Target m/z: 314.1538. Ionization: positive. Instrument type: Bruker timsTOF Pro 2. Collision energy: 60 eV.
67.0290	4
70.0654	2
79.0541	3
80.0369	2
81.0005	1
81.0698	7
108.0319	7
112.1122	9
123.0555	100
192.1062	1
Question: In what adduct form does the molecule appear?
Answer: [M+H]+
Question: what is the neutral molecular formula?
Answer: C14H23N3O3S
Question: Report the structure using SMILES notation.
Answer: CCc1cc(C(=O)N(C)C2CCCCC2S(C)(=O)=O)[nH]n1
